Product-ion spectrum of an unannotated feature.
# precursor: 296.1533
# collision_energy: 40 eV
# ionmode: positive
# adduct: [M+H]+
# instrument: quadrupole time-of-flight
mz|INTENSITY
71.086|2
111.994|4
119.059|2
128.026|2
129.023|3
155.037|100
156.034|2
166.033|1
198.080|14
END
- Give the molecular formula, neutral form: C15H22ClN3O
- Structure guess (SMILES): CCC(C)CC(=O)N1CCN(c2ncccc2Cl)CC1
